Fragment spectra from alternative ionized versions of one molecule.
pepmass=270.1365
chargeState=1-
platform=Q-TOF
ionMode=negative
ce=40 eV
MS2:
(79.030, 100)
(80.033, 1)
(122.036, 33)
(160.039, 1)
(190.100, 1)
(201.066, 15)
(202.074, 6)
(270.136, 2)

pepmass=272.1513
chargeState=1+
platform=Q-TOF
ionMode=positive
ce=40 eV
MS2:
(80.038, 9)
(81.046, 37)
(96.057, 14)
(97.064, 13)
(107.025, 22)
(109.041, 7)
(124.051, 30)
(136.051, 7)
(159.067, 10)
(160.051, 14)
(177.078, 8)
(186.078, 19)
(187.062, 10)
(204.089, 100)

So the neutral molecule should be 271.1438 from 270.1365 as [M-H]-, 271.1440 from 272.1513 as [M+H]+.
- Elemental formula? C14H17N5O
- Assigned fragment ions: from the [M-H]- precursor, 202.074 C9H8N5O-; 201.066 C9H7N5O-; 122.036 C5H4N3O-; 79.030 C4H3N2-
- SMILES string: Cc1c(NC(=O)c2ccnnc2)cnn1C1CCCC1
